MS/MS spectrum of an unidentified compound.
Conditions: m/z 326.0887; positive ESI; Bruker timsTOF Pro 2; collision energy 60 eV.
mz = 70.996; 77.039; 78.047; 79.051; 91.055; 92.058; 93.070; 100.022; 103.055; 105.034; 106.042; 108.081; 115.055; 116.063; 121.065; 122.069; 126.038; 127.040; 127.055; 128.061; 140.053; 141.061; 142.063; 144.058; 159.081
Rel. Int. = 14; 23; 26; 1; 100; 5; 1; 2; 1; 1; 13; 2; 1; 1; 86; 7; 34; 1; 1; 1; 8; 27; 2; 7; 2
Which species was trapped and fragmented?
[M+H]+
Which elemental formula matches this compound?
C15H19NO3S2
Best-matching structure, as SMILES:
COc1cccc(CS(=O)(=O)Cc2csc(C(C)C)n2)c1
